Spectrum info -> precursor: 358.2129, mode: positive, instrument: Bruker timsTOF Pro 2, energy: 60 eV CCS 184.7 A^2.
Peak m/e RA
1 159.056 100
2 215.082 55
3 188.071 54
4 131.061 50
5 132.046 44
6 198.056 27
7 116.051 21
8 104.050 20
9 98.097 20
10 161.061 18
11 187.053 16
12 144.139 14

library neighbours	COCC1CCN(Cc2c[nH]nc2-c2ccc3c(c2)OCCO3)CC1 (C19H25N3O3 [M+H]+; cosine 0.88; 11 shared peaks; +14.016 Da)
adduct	[M+H]+
formula	C20H27N3O3
fragments	215.082 C12H11N2O2+, 198.056 C12H8NO2+, 159.056 C9H7N2O+, 144.139 C8H18NO+, 131.061 C8H7N2+, 98.097 C6H12N+
groups	tertiary amine; benzene ring; piperidine; pyrazole
smiles	C1CC(COCC)CN(Cc2c[nH]nc2-c2ccc3c(c2)OCCO3)C1
name	1-{[3-(2,3-dihydro-1,4-benzodioxin-6-yl)-1H-pyrazol-4-yl]methyl}-3-(ethoxymethyl)piperidine
